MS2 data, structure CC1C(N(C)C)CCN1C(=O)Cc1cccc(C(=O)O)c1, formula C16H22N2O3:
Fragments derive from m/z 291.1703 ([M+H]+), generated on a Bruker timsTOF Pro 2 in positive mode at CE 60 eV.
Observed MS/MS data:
> 30 %: 135.0446; 84.0811
5–30 %: 77.0392; 107.0503; 89.0392; 91.0552; 79.0545; 82.0648
≤ 5 %: 97.0892; 112.1132; 85.0763
CCS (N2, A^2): 163.1
